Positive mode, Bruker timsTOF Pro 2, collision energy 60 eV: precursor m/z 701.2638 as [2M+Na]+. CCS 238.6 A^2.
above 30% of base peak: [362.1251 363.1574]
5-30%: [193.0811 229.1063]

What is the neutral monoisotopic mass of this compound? 339.1365
Formula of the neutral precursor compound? C14H21N5O3S
Peak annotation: 229.1063 C10H14N4NaO+
Functional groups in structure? tertiary amine, sulfonamide, pyrazole
Candidate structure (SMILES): n1cc(-c2cc(CN3CCCN(S(C)(=O)=O)CC3)on2)cn1C
